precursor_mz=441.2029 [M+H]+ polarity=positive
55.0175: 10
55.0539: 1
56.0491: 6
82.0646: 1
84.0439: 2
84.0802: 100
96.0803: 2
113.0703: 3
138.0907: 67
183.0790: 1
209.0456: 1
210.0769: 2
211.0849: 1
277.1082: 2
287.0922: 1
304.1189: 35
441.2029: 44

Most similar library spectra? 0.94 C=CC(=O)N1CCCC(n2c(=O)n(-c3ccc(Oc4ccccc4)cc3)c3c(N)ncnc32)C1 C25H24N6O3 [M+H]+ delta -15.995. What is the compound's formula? C25H24N6O2. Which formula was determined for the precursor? C25H25N6O2+. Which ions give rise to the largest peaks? 304.1189 C17H14N5O+; 138.0907 C8H12NO+; 84.0802 C5H10N+. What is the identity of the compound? Ibrutinib. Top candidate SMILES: C=CC(=O)N1CCCC(n2nc(-c3ccc(Oc4ccccc4)cc3)c3c(N)ncnc32)C1. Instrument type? Orbitrap ID-X. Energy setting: stepped or merged NCE 20/45/60.
